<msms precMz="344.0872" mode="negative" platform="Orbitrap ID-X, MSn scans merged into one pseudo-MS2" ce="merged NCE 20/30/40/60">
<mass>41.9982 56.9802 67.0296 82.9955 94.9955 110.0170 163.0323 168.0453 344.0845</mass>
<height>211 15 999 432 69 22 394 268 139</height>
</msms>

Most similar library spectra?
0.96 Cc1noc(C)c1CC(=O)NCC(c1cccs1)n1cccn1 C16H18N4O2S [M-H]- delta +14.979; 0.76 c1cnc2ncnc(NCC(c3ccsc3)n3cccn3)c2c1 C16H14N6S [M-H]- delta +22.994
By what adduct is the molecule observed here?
[M-H]-
Computed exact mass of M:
345.0947
Candidate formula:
C17H16FN3O2S
Determine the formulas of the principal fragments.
94.9955 C5H3S-, 82.9955 C4H3S-, 67.0296 C3H3N2-, 41.9982 CNO-
Indicative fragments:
41.9982 = cyanate
Connectivity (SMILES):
c1cc(OC)c(F)cc1C(=O)NCC(c1cccs1)n1cccn1
